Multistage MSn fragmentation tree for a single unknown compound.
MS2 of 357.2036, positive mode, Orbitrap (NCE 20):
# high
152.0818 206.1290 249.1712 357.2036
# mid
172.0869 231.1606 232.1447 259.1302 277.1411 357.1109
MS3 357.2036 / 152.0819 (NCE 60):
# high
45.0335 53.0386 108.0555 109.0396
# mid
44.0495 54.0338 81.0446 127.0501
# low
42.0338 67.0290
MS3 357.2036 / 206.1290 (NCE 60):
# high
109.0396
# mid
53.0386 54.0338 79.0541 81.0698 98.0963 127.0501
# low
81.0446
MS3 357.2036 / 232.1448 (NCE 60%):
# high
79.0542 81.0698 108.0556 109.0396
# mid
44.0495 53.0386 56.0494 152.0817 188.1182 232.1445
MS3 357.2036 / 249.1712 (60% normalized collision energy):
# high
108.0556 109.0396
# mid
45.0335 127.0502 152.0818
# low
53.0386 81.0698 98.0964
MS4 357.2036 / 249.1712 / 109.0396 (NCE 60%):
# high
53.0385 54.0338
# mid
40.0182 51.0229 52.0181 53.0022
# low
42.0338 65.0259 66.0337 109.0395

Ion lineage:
C18H25N6O2+, minus C11H15N3O gives C7H10N3O+
C18H25N6O2+, minus C7H9N3O gives C11H16N3O+
C18H25N6O2+, minus C5H7N3O gives C13H18N3O+
C18H25N6O2+, minus C5H4N2O gives C13H21N4O+, minus C8H16N2 gives C5H5N2O+
What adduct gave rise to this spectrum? [M+H]+. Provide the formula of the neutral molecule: C18H24N6O2. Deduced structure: n1cc(C)c(C(=O)N2CCN(C(=O)c3[nH]ncc3C)C3CCCCC32)[nH]1. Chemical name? (4aR,8aR)-1,4-bis(4-methyl-1H-pyrazole-3-carbonyl)-decahydroquinoxaline.
